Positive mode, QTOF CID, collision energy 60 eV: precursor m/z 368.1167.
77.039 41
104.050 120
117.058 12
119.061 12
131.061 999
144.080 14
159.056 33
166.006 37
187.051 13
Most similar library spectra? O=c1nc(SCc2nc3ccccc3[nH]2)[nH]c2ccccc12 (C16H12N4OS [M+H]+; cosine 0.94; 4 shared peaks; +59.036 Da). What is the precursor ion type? [M+H]+. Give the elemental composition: C20H18ClN3O2. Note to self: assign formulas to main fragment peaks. 166.006 C8H5ClNO+; 159.056 C9H7N2O+; 131.061 C8H7N2+; 104.050 C7H6N+; 77.039 C6H5+. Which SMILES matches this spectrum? O=C(Cn1c(=O)cnc2ccccc21)N1CCCCc2cc(Cl)ccc21.
